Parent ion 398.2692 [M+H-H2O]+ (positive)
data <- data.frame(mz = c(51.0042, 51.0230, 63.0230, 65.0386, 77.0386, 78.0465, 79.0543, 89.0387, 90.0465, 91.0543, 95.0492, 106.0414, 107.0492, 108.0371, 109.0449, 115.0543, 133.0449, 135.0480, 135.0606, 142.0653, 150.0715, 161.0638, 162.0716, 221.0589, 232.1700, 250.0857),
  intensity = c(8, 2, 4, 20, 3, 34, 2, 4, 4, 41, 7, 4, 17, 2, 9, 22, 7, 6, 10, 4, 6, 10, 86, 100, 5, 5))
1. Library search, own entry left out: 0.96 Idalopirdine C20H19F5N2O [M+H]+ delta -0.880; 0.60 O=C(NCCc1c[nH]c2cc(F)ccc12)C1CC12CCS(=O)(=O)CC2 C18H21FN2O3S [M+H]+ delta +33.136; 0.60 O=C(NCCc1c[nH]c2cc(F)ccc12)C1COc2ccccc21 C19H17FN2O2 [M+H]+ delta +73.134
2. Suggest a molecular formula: C25H37NO4
3. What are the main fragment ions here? 115.0543 C9H7+, 107.0492 C7H7O+, 91.0543 C7H7+, 78.0465 C6H6+, 65.0386 C5H5+
4. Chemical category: Benzyl alcohols
5. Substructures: phenol, alcohol, secondary amine, benzene ring
6. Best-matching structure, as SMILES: c1(CCCCOCCCCCCNCC(O)c2ccc(O)c(CO)c2)ccccc1
7. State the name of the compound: salmeterol
8. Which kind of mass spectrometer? Orbitrap ID-X, MSn scans merged into one pseudo-MS2
9. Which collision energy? merged NCE 20/30/40/60
